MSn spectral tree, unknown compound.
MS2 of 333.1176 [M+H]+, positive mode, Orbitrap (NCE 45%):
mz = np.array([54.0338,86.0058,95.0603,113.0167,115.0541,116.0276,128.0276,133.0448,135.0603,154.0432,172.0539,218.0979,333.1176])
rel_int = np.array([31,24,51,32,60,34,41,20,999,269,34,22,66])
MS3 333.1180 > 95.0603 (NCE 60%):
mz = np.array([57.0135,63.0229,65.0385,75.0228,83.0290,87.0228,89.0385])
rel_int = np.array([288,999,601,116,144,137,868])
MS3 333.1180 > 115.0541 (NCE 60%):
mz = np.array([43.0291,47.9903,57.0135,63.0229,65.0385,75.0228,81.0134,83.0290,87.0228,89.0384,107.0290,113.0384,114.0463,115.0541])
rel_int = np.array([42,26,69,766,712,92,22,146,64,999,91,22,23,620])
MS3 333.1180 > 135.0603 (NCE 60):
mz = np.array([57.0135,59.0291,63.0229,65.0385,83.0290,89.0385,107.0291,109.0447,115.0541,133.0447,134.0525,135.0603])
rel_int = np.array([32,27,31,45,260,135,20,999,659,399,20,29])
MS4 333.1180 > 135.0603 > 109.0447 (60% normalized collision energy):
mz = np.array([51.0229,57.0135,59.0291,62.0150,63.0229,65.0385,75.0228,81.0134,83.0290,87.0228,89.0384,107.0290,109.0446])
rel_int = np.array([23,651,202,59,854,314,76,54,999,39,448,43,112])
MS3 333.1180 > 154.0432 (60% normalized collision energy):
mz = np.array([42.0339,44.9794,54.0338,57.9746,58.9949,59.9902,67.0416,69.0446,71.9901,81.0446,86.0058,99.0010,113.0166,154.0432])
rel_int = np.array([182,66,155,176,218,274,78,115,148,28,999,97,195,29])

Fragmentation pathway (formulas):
C16H18FN4OS+ -(C7H11FN4OS)-> C9H7+
C16H18FN4OS+ -(C7H10N4OS)-> C9H8F+ -(C2H2)-> C7H6F+
C16H18FN4OS+ -(C10H10FNO)-> C6H8N3S+
Which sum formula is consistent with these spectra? C16H17FN4OS
What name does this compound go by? 1-(4-Fluorophenyl)-N-[1-(5-methyl-1,3,4-thiadiazol-2-yl)azetidin-3-yl]cyclopropane-1-carboxamide
Structure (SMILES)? Cc1nnc(N2CC(NC(=O)C3(c4ccc(F)cc4)CC3)C2)s1
